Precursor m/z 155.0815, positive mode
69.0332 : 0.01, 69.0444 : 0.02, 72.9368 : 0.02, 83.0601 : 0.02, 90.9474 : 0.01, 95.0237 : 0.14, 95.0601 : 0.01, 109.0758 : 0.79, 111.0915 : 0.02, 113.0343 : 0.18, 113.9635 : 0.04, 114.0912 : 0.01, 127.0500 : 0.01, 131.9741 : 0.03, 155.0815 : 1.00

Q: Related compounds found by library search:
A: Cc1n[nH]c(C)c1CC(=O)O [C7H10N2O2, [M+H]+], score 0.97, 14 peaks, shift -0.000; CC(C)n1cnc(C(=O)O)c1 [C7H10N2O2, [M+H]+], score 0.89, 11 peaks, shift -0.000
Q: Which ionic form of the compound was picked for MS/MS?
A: [M+H]+
Q: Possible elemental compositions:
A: C7H10N2O2 (0.0 ppm)
Q: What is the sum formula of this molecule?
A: C7H10N2O2
Q: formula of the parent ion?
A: C7H11N2O2+
Q: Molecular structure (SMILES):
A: Cc1nn(C)cc1CC(=O)O
Q: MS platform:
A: Orbitrap ID-X
Q: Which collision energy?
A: 20% (normalized)
